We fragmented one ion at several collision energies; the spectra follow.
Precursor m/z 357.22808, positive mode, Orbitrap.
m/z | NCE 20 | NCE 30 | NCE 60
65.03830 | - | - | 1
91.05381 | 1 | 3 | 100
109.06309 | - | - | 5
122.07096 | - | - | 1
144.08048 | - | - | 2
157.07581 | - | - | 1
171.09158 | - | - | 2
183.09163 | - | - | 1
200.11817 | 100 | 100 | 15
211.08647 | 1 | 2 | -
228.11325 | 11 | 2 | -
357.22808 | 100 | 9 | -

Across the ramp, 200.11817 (C12H14N3+) is the base peak at the low end and 91.05381 (C7H7+) at the high end.
Q: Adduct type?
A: [M+H]+
Q: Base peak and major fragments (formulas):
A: 228.11325 C13H14N3O+; 200.11817 C12H14N3+; 91.05381 C7H7+
Q: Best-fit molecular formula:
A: C20H28N4O2
Q: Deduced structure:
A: CC(NC(=O)C(N)Cc1cn(Cc2ccccc2)cn1)C1CCOCC1
